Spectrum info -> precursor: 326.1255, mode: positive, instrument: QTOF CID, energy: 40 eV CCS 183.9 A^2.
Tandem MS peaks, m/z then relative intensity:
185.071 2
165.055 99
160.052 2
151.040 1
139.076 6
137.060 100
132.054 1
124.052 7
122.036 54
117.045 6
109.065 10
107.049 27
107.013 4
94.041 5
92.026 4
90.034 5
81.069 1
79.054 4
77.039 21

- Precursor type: [M+H]+
- Assigned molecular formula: C16H15N5O3
- Inferred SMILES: COc1cc(OC)cc(C(=O)Nc2cccc(-c3nnn[nH]3)c2)c1
- Any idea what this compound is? 3,5-dimethoxy-N-[3-(1H-1,2,3,4-tetrazol-5-yl)phenyl]benzamide
